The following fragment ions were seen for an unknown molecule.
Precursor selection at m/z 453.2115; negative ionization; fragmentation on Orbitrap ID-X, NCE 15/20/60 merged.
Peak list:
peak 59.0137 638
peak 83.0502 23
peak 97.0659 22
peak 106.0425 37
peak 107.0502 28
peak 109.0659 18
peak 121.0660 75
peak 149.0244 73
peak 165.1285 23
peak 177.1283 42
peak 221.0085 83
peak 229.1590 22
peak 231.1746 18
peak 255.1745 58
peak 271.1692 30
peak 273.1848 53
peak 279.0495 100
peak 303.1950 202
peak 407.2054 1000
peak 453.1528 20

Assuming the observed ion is [M+HCOO]-, M is 453.2115 - 44.9982 = 408.2133 Da.
Mass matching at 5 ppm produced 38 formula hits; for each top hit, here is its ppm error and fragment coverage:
C19H32N6S2 +0.8 ppm, 100%
C18H28N6O5 +2.9 ppm, 100%
C22H32O7 -3.7 ppm, 100%
Equal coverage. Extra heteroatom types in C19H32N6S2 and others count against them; C22H32O7 stands (-3.7 ppm, RDBE 7).
Reading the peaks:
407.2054 C22H31O7-, loss of formic acid from the adduct (CH2O2)
303.1950 C19H27O3-, loss of C4H6O6
273.1848 C18H25O2-, loss of C5H8O7
255.1745 C18H23O-, loss of C5H10O8
149.0244 C8H5O3-, loss of C15H28O6
121.0660 C8H9O-, loss of C15H24O8
59.0137 C2H3O2-, loss of C21H30O7; acetate or sugar cross-ring ion
Result: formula C22H32O7, SMILES CC(=O)OC1C(O)C2C(C)C3=CC(=O)OC3(O)CC2C2(C)CCCC(C)(CO)C12
Class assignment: Organoheterocyclic compounds > Naphthofurans
